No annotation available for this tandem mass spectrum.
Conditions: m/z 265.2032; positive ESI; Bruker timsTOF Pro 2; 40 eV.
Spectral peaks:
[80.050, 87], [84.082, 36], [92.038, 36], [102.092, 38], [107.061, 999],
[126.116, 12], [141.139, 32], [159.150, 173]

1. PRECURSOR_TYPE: [M+H]+
2. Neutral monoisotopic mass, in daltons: 264.1950
3. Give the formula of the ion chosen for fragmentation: C14H25N4O+
4. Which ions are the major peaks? 159.150 C8H19N2O+, 107.061 C6H7N2+, 102.092 C5H12NO+, 92.038 C5H4N2+, 80.050 C5H6N+
5. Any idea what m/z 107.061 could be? C6H7N2+
6. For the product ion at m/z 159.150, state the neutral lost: C6H6N2
7. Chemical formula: C14H24N4O
8. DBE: 5
9. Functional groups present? alcohol; tertiary amine; aniline nitrogen; pyridine; piperazine
10. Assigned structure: CC(O)CN1CCN(Cc2ccc(N)nc2)CC1C
